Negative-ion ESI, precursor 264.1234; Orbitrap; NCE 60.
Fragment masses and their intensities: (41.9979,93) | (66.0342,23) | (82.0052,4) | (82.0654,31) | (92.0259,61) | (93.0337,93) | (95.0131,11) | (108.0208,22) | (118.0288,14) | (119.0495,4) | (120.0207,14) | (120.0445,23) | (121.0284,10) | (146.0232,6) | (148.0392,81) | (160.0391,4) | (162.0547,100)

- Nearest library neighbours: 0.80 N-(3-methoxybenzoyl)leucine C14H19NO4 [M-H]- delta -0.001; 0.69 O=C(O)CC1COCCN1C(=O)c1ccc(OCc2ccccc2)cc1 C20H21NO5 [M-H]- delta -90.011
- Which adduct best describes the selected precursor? [M-H]-
- Mass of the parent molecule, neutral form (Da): 265.1314
- Formulas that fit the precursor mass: C9H20ClN5O2 (+0.5 ppm), C8H20N5O3P (+1.1 ppm), C12H21F2NOS (-1.9 ppm), C14H19NO4 (-2.8 ppm), C7H16FN7O3 (+3.1 ppm); 6 CHNOPSFCl formulas within 5 ppm
- What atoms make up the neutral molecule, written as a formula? C14H19NO4
- What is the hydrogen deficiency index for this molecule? 6
- Likely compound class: Organic acids and derivatives > Carboxylic acids and derivatives > Amino acids, peptides, and analogues
- Which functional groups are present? carboxylic acid, amide, methoxy, benzene ring
- Name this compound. (2R)-2-[(4-methoxyphenyl)formamido]-4-methylpentanoic acid
- Structure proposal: COc1ccc(C(=O)NC(CC(C)C)C(=O)O)cc1
